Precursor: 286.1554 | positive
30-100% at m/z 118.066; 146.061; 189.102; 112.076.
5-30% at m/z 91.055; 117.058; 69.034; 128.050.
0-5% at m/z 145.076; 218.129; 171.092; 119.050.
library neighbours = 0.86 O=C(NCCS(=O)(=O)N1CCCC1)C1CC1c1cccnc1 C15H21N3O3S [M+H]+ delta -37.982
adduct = [M+H]+
candidate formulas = C8H21ClFN7O (+0.4 ppm), C16H19N3O2 (+1.4 ppm), C11H22F3N3S (-1.9 ppm), C8H23N5O4S (+3.7 ppm), C10H21F2N3O4 (-6.6 ppm); 22 CHNOPSFCl formulas within 10 ppm
formula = C16H19N3O2
fragments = 189.102 C11H13N2O+; 146.061 C9H8NO+; 118.066 C8H8N+; 112.076 C6H10NO+; 91.055 C7H7+
rdbe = 9
groups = amide, pyridine
smiles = C1CN(C(=O)C2CC2)CN1C(=O)C1CC1c1cccnc1
instrument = Bruker timsTOF Pro 2
collision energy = 40 eV
ccs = 167.3
